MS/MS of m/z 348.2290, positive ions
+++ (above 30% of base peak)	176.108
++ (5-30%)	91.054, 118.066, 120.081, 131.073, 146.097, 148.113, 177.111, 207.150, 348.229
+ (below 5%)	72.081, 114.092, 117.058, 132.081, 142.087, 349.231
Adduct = [M+H]+
Candidate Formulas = C19H29N3O3 (+2.4 ppm), C9H27F2N9O3 (+3.5 ppm), C13H30N7O2P (+5.4 ppm), C19H29F4N (-5.4 ppm), C14H29F4N3O2 (+6.1 ppm); 19 CHNOPSFCl formulas within 10 ppm
Formula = C19H29N3O3
Fragments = 176.108 C11H14NO+, 148.113 C10H14N+, 146.097 C10H12N+
Rdbe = 7
Smiles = CC(C)C(NC(C)=O)C(=O)N(C)Cc1ccccc1N1CCOCC1
Instrument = Bruker timsTOF Pro 2
Collision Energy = stepped 20/40/60 eV
Ccs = 178.0
